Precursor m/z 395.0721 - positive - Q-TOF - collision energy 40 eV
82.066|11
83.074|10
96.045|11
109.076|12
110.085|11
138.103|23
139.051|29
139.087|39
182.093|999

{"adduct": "[M+H]+", "formula": "C16H19BrN4O3", "smiles": "Cc1ccc(NC(=O)CN2CCCC(c3n[nH]c(=O)o3)C2)c(Br)c1"}
